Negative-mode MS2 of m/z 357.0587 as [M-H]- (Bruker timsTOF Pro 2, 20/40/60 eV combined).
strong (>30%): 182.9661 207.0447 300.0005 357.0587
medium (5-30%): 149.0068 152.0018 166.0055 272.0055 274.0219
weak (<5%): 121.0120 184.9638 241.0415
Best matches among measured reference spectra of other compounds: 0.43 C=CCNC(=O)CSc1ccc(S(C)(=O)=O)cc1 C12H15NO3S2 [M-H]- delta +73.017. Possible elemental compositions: C17H15ClN4OS (+1.3 ppm), C11H19O11P (-1.5 ppm), C11H16F2N2O7S (+3.8 ppm), C11H17ClF2N4O3S (-5.1 ppm); 145 CHNOPSFCl formulas within 10 ppm. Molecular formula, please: C17H15ClN4OS. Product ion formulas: 300.0005 C14H7ClN3OS-; 274.0219 C13H9ClN3S-; 272.0055 C13H7ClN3S-. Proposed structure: c1(C(Sc2nc3ncc(Cl)cc3[nH]2)C(=O)NC2CC2)ccccc1.
